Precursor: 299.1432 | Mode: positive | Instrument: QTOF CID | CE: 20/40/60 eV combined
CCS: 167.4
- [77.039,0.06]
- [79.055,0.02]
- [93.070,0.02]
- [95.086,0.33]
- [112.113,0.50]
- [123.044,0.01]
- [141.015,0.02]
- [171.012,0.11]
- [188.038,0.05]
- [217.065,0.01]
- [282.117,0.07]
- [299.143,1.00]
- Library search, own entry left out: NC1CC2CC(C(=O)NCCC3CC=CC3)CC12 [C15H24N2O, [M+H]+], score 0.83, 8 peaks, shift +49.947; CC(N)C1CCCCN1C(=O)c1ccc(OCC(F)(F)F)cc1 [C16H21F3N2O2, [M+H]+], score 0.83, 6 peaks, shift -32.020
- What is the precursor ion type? [M+H]+
- What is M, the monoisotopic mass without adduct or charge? 298.1351
- what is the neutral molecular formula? C14H22N2O3S
- Determine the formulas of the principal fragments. 282.117 C14H20NO3S+; 188.038 C7H10NO3S+; 171.012 C7H7O3S+; 112.113 C7H14N+; 95.086 C7H11+; 77.039 C6H5+
- What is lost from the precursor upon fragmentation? H3N (ammonia) to 282.117
- Characteristic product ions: 77.039 = phenyl
- In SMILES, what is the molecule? COc1ccccc1S(=O)(=O)NC1CCCCC1CN
